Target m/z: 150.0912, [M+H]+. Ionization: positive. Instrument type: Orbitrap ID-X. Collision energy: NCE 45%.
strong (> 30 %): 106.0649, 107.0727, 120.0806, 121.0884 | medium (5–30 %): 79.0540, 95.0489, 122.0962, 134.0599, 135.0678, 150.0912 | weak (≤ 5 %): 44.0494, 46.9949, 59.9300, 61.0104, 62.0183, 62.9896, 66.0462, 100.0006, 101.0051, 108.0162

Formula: C9H11NO
Smiles: CN(C)c1ccc(C=O)cc1
Name: 4-(DIMETHYLAMINO)BENZALDEHYDE
